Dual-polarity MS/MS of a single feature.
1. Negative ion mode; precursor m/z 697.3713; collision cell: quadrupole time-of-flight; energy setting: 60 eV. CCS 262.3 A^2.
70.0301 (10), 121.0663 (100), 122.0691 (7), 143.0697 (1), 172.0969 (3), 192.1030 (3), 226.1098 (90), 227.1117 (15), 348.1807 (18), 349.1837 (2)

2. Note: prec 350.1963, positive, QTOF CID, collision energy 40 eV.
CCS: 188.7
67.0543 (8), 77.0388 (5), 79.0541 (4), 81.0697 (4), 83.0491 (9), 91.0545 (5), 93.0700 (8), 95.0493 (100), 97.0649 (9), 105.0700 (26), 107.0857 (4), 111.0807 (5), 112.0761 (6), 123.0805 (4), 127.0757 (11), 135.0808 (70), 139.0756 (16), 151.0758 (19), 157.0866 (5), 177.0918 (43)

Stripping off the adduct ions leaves 349.1893 from 697.3713 as [2M-H]-, 349.1890 from 350.1963 as [M+H]+.
FORMULA	C19H27NO5
FRAGMENTS	from the [M+H]+ precursor, 177.0918 C11H13O2+; 151.0758 C9H11O2+; 135.0808 C9H11O+; 105.0700 C8H9+; 95.0493 C6H7O+
SMILES	O=C(O)C(CNC(=O)CCOc1cc(C)ccc1C)C1CCOCC1
